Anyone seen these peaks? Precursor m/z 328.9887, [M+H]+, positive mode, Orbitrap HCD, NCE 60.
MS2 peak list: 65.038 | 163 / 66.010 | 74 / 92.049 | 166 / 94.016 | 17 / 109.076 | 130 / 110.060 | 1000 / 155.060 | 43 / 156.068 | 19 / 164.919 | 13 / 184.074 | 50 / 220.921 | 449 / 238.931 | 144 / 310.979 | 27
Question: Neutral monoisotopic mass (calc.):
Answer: 327.9821
Question: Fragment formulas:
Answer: 220.921 C4H2IN2O+, 109.076 C6H9N2+, 92.049 C6H6N+
Question: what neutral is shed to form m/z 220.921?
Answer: C6H8N2
Question: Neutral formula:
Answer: C10H9IN4O
Question: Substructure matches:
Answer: amide; pyridine; pyrazole
Question: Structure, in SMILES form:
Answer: O=C(NCc1ccccn1)c1[nH]ncc1I
